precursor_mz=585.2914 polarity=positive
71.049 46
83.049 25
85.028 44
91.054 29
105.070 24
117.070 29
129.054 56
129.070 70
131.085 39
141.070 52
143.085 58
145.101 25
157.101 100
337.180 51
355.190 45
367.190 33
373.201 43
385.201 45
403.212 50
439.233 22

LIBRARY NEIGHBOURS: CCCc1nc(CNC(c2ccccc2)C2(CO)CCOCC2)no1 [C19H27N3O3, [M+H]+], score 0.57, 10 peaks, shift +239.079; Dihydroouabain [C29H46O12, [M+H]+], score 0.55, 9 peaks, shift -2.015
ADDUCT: [M+H]+
CANDIDATE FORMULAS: C22H41F5N4O8 (-0.6 ppm), C31H47ClFO5P (+1.3 ppm), C29H44O12 (+1.4 ppm), C21H42F2N10O3S2 (-1.6 ppm), C20H42Cl2F4N10O (-2.6 ppm); 220 CHNOPSFCl formulas within 5 ppm
FORMULA: C29H44O12
NP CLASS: Terpenoids > Steroids > Cardenolides
NAME: ouabain
SMILES: CC1OC(OC2CC(O)C3(CO)C4C(O)CC5(C)C(C6=CC(=O)OC6)CCC5(O)C4CCC3(O)C2)C(O)C(O)C1O
MAIN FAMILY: Apocynaceae
INSTRUMENT: Orbitrap ID-X
COLLISION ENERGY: NCE 15/20/60 merged
